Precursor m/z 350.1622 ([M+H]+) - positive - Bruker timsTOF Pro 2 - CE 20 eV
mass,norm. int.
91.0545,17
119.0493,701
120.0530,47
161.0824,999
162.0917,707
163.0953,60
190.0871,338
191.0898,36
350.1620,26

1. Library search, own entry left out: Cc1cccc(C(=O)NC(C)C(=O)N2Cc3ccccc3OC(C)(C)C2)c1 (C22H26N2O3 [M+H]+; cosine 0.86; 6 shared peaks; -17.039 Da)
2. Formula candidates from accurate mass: C13H25Cl2N7 (+0.2 ppm), C19H19N5O2 (+3.0 ppm), C14H25FN3O4P (-5.0 ppm); 53 CHNOPSFCl formulas within 10 ppm
3. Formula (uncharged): C19H19N5O2
4. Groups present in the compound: amide; benzene ring
5. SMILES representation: Cc1cccc(C(=O)NC(C)C(=O)Nc2ccc(-c3nnc[nH]3)cc2)c1
